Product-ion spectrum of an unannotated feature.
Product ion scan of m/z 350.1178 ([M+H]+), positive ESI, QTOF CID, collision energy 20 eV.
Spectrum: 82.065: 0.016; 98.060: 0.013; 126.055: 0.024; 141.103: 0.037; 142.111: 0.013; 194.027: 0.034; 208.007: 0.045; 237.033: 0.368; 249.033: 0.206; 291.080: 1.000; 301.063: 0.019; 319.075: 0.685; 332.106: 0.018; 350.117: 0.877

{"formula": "C16H19N3O4S", "smiles": "CNC(=O)C1CCN(S(=O)(=O)c2ccccc2-c2ccno2)CC1"}
